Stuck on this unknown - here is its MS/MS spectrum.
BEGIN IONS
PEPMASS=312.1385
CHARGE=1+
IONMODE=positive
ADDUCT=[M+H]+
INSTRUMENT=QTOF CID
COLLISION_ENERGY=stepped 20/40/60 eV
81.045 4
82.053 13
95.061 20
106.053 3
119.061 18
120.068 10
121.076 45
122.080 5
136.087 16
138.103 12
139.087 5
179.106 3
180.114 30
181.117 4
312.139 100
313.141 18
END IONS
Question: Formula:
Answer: C14H21N3O3S
Question: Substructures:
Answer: amide, imidazole
Question: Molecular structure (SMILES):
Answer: C1C(NC(=O)CS(=O)(=O)C2CCCC2)CCc2nccn21
